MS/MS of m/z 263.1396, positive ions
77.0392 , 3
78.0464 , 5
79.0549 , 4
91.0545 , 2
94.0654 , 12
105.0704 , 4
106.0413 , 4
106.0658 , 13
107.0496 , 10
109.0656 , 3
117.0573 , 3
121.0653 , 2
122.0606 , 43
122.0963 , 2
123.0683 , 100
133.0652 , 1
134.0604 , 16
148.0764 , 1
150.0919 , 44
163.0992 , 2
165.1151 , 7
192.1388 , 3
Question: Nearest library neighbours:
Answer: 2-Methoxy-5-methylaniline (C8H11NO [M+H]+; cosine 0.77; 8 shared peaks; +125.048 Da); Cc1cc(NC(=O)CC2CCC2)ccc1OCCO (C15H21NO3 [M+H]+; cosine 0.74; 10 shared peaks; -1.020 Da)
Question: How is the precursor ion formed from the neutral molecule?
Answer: [M+H-CH3OH]+
Question: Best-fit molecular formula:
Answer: C15H22N2O4
Question: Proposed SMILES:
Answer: CNC(=O)C1(COC)CCCN1C(=O)c1oc(C)cc1C
Question: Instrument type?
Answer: Bruker timsTOF Pro 2
Question: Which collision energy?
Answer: 40 eV
Question: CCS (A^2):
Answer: 161.4
